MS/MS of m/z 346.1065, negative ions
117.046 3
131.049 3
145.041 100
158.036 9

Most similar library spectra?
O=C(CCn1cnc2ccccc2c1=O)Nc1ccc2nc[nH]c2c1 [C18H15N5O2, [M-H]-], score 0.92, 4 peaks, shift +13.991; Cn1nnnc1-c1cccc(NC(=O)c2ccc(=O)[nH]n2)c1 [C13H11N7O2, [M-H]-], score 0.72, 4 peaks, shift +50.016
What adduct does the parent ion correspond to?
[M-H]-
Theoretical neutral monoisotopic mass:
347.1131
Which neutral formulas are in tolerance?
C14H22FN3O2S2 (+0.1 ppm), C17H13N7O2 (+2.0 ppm), C13H21N3O6S (-3.8 ppm); 79 CHNOPSFCl formulas within 10 ppm
Neutral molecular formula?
C17H13N7O2
Ion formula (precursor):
C17H12N7O2-
Ring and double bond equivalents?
15
SMILES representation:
O=C(Cn1cnc2ccccc2c1=O)Nc1ccc(-n2cnnn2)cc1
MS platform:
Bruker timsTOF Pro 2
CE:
60 eV
Collision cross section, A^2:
186.4
